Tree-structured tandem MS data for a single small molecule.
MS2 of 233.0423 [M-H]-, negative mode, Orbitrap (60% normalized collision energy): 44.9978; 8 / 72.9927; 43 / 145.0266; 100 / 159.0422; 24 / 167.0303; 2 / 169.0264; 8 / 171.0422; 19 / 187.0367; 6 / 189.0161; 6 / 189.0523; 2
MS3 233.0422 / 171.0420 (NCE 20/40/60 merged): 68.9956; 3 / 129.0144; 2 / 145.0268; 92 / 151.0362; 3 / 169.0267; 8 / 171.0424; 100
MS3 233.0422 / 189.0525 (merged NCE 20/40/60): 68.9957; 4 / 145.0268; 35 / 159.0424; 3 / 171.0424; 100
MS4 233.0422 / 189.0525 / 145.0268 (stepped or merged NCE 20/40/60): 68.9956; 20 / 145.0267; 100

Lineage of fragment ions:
C10H8F3O3-, minus CH2O3 gives C9H6F3-
C10H8F3O3-, minus CO2 gives C9H8F3O-, minus C2H4O gives C7H4F3-
Formula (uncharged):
C10H9F3O3
Structure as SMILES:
O=C(O)C(O)Cc1cccc(C(F)(F)F)c1
